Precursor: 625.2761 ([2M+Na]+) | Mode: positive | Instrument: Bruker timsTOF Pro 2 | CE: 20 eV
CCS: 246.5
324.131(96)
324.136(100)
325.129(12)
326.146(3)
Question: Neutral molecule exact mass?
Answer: 301.1426
Question: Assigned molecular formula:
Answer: C16H19N3O3
Question: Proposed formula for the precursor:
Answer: C32H38N6NaO6+
